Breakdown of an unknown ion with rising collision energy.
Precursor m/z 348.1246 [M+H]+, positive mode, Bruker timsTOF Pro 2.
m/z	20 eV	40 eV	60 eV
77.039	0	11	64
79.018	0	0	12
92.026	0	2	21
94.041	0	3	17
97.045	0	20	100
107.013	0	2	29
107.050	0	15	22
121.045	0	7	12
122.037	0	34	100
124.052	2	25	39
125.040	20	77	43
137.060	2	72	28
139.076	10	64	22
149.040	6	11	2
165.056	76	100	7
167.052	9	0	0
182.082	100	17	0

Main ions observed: 149.040 C9H6FO+; 139.076 C8H11O2+; 137.060 C8H9O2+; 124.052 C7H8O2+; 122.037 C7H6O2+; 121.045 C8H6F+; 107.050 C7H7O+; 97.045 C6H6F+
Which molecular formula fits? C18H18FNO5
Proposed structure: COc1cc(OC)cc(C(=O)NC(CC(=O)O)c2ccc(F)cc2)c1
